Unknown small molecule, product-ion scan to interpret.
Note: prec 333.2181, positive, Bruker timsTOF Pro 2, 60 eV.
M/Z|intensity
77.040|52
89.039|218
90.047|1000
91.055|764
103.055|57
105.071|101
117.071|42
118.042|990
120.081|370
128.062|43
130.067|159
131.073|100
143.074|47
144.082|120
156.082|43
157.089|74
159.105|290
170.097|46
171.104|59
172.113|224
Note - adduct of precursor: [M+H]+. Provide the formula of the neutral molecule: C19H28N2O3. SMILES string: CC1CN(Cc2ccc(C(=O)N3CCCC3CO)cc2)CC(C)O1.
